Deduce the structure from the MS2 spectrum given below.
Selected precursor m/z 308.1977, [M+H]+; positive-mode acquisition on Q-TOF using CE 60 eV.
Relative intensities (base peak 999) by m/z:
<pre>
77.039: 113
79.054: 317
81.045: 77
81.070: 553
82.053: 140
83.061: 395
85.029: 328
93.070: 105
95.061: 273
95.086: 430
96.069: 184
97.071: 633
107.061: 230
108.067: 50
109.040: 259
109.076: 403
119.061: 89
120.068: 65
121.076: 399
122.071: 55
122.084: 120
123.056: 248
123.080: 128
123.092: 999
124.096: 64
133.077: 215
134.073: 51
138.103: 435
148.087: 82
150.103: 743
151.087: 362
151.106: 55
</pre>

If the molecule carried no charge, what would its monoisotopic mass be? 307.1896
Precursor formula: C16H26N3O3+
Fragment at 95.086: C7H11+
Elemental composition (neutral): C16H25N3O3
Note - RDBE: 6
Structure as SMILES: c1cnc(C2OCCC2NC(=O)CCC2CCCCO2)n1C
Name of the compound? N-[(2S,3S)-2-(1-methyl-1H-imidazol-2-yl)oxolan-3-yl]-3-(oxan-2-yl)propanamide
